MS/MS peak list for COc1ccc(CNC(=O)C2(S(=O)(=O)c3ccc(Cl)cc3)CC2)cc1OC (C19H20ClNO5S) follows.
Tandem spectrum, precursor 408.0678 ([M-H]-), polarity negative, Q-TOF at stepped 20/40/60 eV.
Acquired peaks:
- moz: 344.106, i: 1.00
- moz: 276.080, i: 0.42
- moz: 260.049, i: 0.21
- moz: 245.025, i: 0.18
- moz: 111.001, i: 0.08, assignment: C6H4Cl-
- moz: 274.064, i: 0.08
- moz: 137.061, i: 0.07, assignment: C8H9O2-
- moz: 122.037, i: 0.06
- moz: 225.079, i: 0.05
- moz: 150.011, i: 0.03
- moz: 329.083, i: 0.03, assignment: C18H17O4S-
- moz: 107.013, i: 0.02
